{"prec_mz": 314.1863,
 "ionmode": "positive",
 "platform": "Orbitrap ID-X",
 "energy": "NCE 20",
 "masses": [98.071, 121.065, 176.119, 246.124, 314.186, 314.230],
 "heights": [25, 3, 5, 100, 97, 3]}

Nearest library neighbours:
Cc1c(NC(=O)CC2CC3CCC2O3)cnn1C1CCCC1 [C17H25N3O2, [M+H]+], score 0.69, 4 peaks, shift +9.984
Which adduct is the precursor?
[M+H]+
Anyone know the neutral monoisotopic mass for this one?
313.1790
Formula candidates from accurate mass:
C18H23N3O2 (0.0 ppm), C15H27ClF3N (+2.0 ppm), C11H23N9S (-2.2 ppm); 13 CHNOPSFCl formulas within 5 ppm
Give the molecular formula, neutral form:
C18H23N3O2
Anyone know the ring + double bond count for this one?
9
Putative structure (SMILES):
COc1cccc(CC(=O)Nc2cnn(C3CCCC3)c2C)c1
